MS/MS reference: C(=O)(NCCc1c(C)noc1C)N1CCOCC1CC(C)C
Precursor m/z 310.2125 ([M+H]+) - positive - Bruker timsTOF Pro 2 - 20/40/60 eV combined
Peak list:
> 30 %: [144.1388 [C8H18NO+]]
5–30 %: [82.0659 [C5H8N+], 83.0863 [C6H11+], 88.0401 [C3H6NO2+], 114.0554 [C5H8NO2+], 167.0820 [C8H11N2O2+], 170.1178 [C9H16NO2+], 310.2121 [C16H28N3O3+]]
